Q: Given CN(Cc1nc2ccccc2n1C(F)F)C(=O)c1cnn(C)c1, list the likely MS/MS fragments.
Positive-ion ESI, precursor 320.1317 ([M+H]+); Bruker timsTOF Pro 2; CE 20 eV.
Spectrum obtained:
109.0404	100% C5H5N2O+
152.0825	4% C7H10N3O+
172.0881	4%
181.0576	12% C9H7F2N2+
300.1234	4% C15H15FN5O+
320.1319	34% C15H16F2N5O+
Ion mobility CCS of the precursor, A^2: 169.5
